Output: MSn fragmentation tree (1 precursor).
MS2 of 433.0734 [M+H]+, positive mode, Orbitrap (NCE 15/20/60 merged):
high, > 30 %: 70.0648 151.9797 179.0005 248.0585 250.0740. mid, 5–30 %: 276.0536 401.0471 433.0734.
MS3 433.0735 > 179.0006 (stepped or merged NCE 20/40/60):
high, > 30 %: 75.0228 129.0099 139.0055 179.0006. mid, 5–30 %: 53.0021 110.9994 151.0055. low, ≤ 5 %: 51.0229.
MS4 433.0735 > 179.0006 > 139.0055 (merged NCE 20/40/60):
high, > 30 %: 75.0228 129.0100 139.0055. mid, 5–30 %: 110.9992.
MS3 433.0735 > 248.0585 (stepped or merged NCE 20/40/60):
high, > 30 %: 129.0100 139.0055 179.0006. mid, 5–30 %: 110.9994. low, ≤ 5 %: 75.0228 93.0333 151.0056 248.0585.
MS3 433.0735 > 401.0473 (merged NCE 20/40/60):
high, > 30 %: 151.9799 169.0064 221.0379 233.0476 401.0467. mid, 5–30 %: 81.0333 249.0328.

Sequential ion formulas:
C19H18ClN4O4S+ -(C11H14N2O3S)-> C8H4ClN2O+ -(C2O)-> C6H4ClN2+
C19H18ClN4O4S+ -(C7H7NO3S)-> C12H11ClN3O+
C19H18ClN4O4S+ -(CH4O)-> C18H14ClN4O3S+
1. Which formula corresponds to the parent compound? C19H17ClN4O4S
2. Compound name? METHYL 3-({2-[3-(3-CHLOROPHENYL)-1,2,4-OXADIAZOL-5-YL]PYRROLIDINE-1-CARBONYL}AMINO)THIOPHENE-2-CARBOXYLATE
3. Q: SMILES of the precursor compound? COC(=O)c1sccc1NC(=O)N1CCCC1c1nc(-c2cccc(Cl)c2)no1
